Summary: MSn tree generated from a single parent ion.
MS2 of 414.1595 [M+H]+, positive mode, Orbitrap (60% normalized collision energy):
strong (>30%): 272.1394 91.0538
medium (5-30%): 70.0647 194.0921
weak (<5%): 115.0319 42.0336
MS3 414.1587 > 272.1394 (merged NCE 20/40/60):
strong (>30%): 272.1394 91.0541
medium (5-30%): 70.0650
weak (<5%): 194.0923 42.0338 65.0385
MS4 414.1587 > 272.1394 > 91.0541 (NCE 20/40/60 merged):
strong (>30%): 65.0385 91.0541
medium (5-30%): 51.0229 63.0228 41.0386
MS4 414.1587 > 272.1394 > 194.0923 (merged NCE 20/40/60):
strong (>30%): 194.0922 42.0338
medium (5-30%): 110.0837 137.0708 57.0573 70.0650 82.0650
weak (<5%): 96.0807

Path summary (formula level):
C20H24N5O3S+ -(C5H6N2OS)-> C15H18N3O2+ -(C8H11N3O2)-> C7H7+
C20H24N5O3S+ -(C5H6N2OS)-> C15H18N3O2+ -(C6H6)-> C9H12N3O2+
Formula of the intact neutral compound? C20H23N5O3S
2D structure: Cc1csc(NC(=O)CN2CCC3(CC2)NC(=O)N(Cc2ccccc2)C3=O)n1
